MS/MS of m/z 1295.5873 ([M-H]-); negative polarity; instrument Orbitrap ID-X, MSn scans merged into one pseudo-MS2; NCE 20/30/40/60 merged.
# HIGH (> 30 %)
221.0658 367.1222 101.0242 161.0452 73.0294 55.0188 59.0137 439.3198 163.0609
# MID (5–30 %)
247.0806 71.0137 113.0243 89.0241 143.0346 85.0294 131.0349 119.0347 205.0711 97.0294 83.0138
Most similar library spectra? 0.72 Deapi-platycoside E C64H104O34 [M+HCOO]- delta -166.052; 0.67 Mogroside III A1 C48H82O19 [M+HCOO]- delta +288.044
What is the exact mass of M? 1296.5986
Identify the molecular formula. C60H96O30
Formula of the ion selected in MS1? C60H95O30-
Fragmentation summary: 367.1222 C14H23O11-; 221.0658 C8H13O7-; 163.0609 C6H11O5-; 161.0452 C6H9O5-; 101.0242 C4H5O3-; 73.0294 C3H5O2-; 59.0137 C2H3O2-; 55.0188 C3H3O-
Q: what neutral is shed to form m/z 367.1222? C46H72O19
Chemical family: Lipids and lipid-like molecules > Prenol lipids > Terpene glycosides
Molecular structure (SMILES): C1(O)C(COC2OC(CO)C(OC3OC(C)C(O)C(O)C3O)C(O)C2O)OC(OC(=O)C23CCC(C)(C)CC2C2=CCC4C5(C)CC(O)C(OC6OC(CO)C(O)C(O)C6O)C(C)(C(=O)O)C5CCC4(C)C2(C)CC3)C(OC2OC(CO)C(O)C(O)C2O)C1O
